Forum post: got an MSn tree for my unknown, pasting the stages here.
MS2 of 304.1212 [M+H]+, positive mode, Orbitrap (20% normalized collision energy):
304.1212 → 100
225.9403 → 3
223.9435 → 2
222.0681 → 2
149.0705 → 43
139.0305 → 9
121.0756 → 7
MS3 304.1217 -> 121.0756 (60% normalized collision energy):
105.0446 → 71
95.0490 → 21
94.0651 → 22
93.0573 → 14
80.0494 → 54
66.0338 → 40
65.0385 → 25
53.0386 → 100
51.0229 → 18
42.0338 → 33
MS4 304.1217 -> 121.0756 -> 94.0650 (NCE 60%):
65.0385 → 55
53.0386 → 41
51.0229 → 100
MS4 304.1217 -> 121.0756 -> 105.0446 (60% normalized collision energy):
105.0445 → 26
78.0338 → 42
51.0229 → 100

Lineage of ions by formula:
C16H19ClN3O+ -(C9H10ClNO)-> C7H9N2+ -(CHN)-> C6H8N+
C16H19ClN3O+ -(C9H10ClNO)-> C7H9N2+ -(CH4)-> C6H5N2+
1. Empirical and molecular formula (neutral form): C16H18ClN3O
2. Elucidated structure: C1(c2cnn(C)c2)CC1C(=O)NCCc1ccc(Cl)cc1
